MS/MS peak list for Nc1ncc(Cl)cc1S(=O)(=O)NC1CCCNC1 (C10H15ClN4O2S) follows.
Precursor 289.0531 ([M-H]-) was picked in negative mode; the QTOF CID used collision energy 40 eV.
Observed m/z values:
SMALL PEAKS, below 5%: 95.062 [C5H7N2-], 105.034, 141.010, 141.993, 145.042, 206.053 [C7H13ClN3S-], 223.076, 225.093, 253.079 [C10H13N4O2S-]. MID-SIZE PEAKS, 5-30%: 63.962 [O2S-], 64.970 [HO2S-], 91.031 [C5H3N2-], 124.990 [C5H2ClN2-], 143.001, 163.055 [C5H11N2O2S-], 173.964, 205.979 [C5H5ClN3O2S-]. BIG PEAKS, above 30% of base peak: 127.006 [C5H4ClN2-], 190.969 [C5H4ClN2O2S-], 289.054 [C10H14ClN4O2S-].
CCS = 161.4
